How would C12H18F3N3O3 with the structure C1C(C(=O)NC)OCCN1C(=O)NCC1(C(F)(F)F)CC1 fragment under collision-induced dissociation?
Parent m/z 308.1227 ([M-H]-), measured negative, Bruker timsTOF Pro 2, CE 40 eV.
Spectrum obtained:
Big peaks (30-100%)	143.083 [C6H11N2O2-], 88.040 [C3H6NO2-], 86.025 [C3H4NO2-], 125.072 [C6H9N2O-], 109.041 [C5H5N2O-]
Mid-size peaks (5-30%)	100.041 [C4H6NO2-], 86.060 [C4H8NO-], 123.057
Small peaks (0-5%)	84.046 [C4H6NO-]
CCS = 164.6
